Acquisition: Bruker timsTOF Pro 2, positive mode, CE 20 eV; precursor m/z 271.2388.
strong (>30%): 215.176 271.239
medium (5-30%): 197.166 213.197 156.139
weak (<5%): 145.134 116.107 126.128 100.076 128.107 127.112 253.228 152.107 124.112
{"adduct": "[M+H]+", "formula": "C15H30N2O2", "groups": "amide; secondary amine", "smiles": "CCNC(=O)C(C)(C)CNC1CC(C)(C)OC1(C)C"}
